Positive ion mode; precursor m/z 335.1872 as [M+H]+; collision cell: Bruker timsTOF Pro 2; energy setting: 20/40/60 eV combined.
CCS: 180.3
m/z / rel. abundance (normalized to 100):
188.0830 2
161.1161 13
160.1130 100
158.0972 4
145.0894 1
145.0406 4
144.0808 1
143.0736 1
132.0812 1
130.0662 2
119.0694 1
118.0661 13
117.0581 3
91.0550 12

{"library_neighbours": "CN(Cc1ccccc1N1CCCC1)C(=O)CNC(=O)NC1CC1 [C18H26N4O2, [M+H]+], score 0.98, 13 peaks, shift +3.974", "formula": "C20H22N4O", "smiles": "CN(Cc1ccccc1N1CCCC1)C(=O)c1cn2ccccc2n1", "name": "N-methyl-N-{[2-(pyrrolidin-1-yl)phenyl]methyl}imidazo[1,2-a]pyridine-2-carboxamide"}
